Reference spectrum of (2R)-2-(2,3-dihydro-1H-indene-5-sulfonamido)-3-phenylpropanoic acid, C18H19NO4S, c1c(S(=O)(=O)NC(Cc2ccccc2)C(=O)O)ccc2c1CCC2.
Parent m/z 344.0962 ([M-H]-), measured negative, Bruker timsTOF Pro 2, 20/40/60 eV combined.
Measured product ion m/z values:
| m/z | rel. int. | ion |
|---|---|---|
| 117.070 | 10 | C9H9- |
| 132.082 | 4 | C9H10N- |
| 133.065 | 2 | C9H9O- |
| 147.045 | 3 | C9H7O2- |
| 181.033 | 100 | C9H9O2S- |
| 196.044 | 26 | C9H10NO2S- |
| 344.096 | 59 | C18H18NO4S- |
CCS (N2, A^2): 183.8
